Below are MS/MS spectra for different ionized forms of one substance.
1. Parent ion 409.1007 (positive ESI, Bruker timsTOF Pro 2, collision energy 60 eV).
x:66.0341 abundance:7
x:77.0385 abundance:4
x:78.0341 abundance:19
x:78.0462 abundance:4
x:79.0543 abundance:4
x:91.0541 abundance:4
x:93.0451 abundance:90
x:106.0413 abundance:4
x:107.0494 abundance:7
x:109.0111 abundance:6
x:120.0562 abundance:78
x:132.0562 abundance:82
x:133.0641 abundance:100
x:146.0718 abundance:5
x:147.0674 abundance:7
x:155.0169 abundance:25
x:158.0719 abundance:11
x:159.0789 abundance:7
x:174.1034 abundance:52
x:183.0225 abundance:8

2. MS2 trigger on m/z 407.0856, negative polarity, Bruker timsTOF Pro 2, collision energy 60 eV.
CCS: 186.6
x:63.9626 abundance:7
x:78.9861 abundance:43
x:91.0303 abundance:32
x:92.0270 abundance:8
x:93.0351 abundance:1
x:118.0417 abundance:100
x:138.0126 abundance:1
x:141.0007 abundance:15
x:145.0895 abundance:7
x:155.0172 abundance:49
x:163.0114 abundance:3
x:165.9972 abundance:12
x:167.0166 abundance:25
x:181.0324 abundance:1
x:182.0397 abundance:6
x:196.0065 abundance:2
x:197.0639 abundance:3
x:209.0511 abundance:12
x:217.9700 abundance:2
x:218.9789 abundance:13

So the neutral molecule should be 408.0934 from 409.1007 as [M+H]+; 408.0929 from 407.0856 as [M-H]-.
Question: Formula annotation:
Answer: C17H20N4O4S2
Question: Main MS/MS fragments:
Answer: from the [M-H]- precursor, 218.9789 C7H7O4S2-; 155.0172 C7H7O2S-; 141.0007 C6H5O2S-; 118.0417 C6H4N3-; 78.9861 CH3O2S-
Question: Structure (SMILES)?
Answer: CCCC(NS(=O)(=O)c1cccc(S(C)(=O)=O)c1)c1nnc2ccccn12
